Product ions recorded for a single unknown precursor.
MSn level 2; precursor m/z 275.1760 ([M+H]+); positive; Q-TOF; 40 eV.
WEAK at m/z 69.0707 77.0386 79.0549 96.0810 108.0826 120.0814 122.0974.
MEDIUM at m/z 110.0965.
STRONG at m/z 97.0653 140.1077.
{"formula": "C16H22N2O2", "smiles": "Cc1cccc(NC(=O)CN2CCC3(CCOC3)C2)c1"}
